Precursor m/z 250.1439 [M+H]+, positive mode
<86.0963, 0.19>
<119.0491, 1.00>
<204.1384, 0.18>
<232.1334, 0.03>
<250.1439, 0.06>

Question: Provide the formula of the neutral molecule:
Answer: C14H19NO3
Question: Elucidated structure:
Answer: C(C)(C)CC(NC(=O)c1cccc(C)c1)C(=O)O
Question: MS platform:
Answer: Orbitrap ID-X
Question: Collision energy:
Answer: NCE 15
